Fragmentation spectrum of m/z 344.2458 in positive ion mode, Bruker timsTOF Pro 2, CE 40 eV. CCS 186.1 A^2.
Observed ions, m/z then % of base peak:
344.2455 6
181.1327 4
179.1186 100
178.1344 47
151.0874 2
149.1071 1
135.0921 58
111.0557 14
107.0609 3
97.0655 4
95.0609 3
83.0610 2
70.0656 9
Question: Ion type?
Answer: [M+H]+
Question: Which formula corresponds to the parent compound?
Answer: C19H29N5O
Question: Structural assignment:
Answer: Cn1cc(C2CCN(CC3CCCOC3c3nccn3C)CC2)cn1
